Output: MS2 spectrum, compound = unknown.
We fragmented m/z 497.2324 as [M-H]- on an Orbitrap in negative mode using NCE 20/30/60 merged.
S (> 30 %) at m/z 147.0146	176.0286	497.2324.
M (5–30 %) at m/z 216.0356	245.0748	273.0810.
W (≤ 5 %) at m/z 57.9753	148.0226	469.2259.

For [M-H]- the neutral molecule weighs 497.2324 + 1.0073 = 498.2397.
Elemental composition C25H34N6O3S (-3.3 ppm, RDBE 12), picked from 116 formulas within 5 ppm.
MS2 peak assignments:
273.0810 C13H13N4OS-, loss of C12H20N2O2
245.0748 C13H13N2OS-, loss of C12H20N4O2
176.0286 C8H6N3S-, loss of C17H27N3O3
Parts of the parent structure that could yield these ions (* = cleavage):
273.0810 *N1CCCC1C(=O)Nc1snnc1-c1ccccc1
176.0286 *Nc1snnc1-c1ccccc1
This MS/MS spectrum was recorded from CNC(C)C(=O)NC(C(=O)N1CCCC1C(=O)Nc1snnc1-c1ccccc1)C1CCCCC1, which has the formula C25H34N6O3S.
Assign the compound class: Amino acids, peptides, and analogues
